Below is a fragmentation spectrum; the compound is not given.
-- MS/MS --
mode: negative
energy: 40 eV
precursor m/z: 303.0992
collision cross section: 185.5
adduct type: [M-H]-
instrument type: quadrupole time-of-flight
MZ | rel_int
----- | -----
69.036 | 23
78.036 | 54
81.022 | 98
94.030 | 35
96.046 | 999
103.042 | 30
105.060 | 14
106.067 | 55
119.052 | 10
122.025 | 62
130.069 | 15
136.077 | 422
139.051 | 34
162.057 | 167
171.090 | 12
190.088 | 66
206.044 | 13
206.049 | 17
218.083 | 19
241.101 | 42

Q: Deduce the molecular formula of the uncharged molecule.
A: C15H16N2O5
Q: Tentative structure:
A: COCc1cc(NC(=O)c2oc(C)nc2C)cc(C(=O)O)c1
